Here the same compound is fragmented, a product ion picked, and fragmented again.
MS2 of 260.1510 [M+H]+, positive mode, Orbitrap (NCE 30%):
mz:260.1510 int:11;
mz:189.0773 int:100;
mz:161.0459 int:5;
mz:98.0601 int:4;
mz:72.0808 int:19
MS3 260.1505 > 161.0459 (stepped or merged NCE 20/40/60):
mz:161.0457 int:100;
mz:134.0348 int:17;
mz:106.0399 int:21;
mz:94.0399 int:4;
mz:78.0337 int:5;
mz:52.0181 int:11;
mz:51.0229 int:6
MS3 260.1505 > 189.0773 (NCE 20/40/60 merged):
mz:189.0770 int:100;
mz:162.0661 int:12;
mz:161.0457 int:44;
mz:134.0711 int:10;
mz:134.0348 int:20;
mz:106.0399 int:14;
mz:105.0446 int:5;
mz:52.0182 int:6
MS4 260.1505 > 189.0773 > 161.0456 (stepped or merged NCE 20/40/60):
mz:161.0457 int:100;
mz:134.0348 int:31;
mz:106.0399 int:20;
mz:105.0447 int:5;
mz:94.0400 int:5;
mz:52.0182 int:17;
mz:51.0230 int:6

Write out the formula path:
C13H18N5O+ -(C6H13N)-> C7H5N4O+
C13H18N5O+ -(C4H9N)-> C9H9N4O+ -(C2H4)-> C7H5N4O+
- So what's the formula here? C13H17N5O
- What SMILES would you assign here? CCn1cc(-c2[nH]ncc2C(=O)N2CCCC2)cn1
